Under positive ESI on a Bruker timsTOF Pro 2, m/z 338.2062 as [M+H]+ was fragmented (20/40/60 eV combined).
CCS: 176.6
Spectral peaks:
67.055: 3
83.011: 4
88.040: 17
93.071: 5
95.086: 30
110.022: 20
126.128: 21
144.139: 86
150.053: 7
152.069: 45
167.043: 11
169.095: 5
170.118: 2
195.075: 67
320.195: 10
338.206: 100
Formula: C15H26F3N3O2
Smiles: CN(CC1CCCCC1O)C(=O)NC1CCN(CC(F)(F)F)C1
